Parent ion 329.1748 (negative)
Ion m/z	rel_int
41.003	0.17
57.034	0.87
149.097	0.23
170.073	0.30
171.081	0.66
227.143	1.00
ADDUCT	[M-H]-
FORMULA	C20H26O4
CLASS	Diterpenoids
SMILES	CC(C)(O)c1ccc2c(c1)C(=O)CC1C(C)(C(=O)O)CCCC21C
NAME	15-Hydroxy-7-oxodehydroabietic acid
INSTRUMENT	Orbitrap ID-X
COLLISION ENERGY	NCE 60
